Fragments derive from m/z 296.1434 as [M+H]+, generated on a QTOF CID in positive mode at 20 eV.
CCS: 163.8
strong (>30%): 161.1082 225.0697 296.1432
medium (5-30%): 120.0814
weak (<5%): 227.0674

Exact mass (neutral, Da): 295.1354. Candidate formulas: C12H15F2N7 (+1.4 ppm), C11H22FN3O3S (-1.6 ppm), C14H21N3O2S (+2.3 ppm), C9H16F3N7O (-2.4 ppm), C11H20ClF2N5 (-4.8 ppm); 23 CHNOPSFCl formulas within 10 ppm. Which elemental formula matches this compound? C14H21N3O2S. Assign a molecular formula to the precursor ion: C14H22N3O2S+. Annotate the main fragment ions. 225.0697 C10H13N2O2S+; 161.1082 C10H13N2+; 120.0814 C8H10N+. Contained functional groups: aniline nitrogen; sulfonamide; benzene ring; piperazine; pyrrolidine. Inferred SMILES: c1ccccc1N1CCN(S(=O)(=O)N2CCCC2)CC1.
